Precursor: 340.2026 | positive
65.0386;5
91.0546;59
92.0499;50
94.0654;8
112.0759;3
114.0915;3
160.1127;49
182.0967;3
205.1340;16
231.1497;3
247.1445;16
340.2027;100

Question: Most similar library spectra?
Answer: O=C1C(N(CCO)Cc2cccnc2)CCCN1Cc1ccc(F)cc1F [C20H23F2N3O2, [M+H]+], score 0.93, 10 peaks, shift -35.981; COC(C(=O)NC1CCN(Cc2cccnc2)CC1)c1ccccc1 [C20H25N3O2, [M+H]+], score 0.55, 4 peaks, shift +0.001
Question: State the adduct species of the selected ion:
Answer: [M+H]+
Question: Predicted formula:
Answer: C20H25N3O2
Question: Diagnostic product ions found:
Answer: 91.0546 = benzyl/tropylium
Question: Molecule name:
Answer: 1-benzyl-3-[(2-hydroxyethyl)[(pyridin-3-yl)methyl]amino]piperidin-2-one
Question: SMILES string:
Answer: c1ccc(CN2CCCC(N(CCO)Cc3cccnc3)C2=O)cc1
Question: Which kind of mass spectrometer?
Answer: Bruker timsTOF Pro 2
Question: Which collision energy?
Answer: stepped 20/40/60 eV
Question: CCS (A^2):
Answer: 182.1
